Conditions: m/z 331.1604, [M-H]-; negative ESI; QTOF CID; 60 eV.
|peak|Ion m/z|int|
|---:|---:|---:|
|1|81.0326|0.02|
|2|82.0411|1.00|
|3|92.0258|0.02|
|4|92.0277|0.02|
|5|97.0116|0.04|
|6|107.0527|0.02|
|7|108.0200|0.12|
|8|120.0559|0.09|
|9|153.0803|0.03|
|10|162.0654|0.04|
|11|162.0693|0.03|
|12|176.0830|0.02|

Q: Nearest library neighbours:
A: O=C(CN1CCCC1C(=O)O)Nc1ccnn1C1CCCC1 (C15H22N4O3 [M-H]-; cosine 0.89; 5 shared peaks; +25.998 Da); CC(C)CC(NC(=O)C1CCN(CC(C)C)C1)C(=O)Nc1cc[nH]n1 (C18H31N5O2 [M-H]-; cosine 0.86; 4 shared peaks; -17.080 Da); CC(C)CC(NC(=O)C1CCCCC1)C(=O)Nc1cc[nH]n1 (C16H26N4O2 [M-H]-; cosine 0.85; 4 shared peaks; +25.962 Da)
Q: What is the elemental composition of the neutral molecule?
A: C17H24N4OS
Q: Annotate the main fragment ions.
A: 162.0654 C8H8N3O-; 120.0559 C6H6N3-; 108.0200 C4H2N3O-; 97.0116 C5H5S-; 82.0411 C3H4N3-
Q: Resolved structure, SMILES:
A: Cc1ccsc1CN(C)CC(=O)Nc1ccnn1C1CCCC1
Q: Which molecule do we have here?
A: N-(1-cyclopentyl-1H-pyrazol-5-yl)-2-{methyl[(3-methylthiophen-2-yl)methyl]amino}acetamide
